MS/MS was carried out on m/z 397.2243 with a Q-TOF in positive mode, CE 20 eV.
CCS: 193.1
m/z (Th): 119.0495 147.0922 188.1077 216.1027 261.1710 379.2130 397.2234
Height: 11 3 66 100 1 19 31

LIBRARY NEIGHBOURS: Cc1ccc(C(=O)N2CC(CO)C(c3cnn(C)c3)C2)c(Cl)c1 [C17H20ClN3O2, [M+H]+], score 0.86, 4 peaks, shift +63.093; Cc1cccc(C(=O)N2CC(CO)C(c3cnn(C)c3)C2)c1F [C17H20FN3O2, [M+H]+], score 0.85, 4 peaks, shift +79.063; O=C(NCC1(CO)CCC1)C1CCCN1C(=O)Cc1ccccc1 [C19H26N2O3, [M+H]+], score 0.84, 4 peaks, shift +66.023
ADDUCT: [M+H]+
NEUTRAL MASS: 396.2161
CANDIDATE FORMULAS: C17H31F3N4OS (-0.1 ppm), C15H28N10OS (+0.5 ppm), C22H28N4O3 (+2.2 ppm), C19H32ClF3N2O (+3.8 ppm), C17H34F2N4S2 (-5.7 ppm); 63 CHNOPSFCl formulas within 10 ppm
FORMULA: C22H28N4O3
FRAGMENTS: 379.2130 C22H27N4O2+, 216.1027 C13H14NO2+, 188.1077 C12H14NO+
GROUPS: amide; alcohol; benzene ring; pyrrolidine; pyrazole
SMILES: n1(CC2CC(O)C(NC(=O)C3CCCN3C(=O)c3cccc(C)c3)C2)cccn1
